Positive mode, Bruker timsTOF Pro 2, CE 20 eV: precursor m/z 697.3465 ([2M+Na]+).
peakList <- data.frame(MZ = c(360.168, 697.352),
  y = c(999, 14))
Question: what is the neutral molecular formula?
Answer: C20H23N3O2
Question: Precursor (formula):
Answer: C40H46N6NaO4+
Question: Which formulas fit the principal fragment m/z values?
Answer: 360.168 C20H23N3NaO2+
